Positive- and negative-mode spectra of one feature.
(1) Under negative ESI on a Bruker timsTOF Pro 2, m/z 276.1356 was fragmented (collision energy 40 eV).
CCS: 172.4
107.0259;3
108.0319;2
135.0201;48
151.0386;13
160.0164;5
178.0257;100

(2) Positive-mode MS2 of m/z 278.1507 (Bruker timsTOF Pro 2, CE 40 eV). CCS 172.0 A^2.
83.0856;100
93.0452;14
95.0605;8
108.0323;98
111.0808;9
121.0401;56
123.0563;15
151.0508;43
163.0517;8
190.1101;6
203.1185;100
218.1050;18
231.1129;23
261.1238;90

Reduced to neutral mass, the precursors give 277.1429 from 276.1356 as [M-H]-, 277.1434 from 278.1507 as [M+H]+.
Determine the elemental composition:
C14H19N3O3
Fragment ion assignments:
from the [M-H]- precursor, 178.0257 C7H4N3O3-; 160.0164 C7H2N3O2-; 135.0201 C6H3N2O2-; 107.0259 C5H3N2O-
Which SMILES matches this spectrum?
COc1ncc(NC(=O)C2CCCCC2)cc1C(N)=O
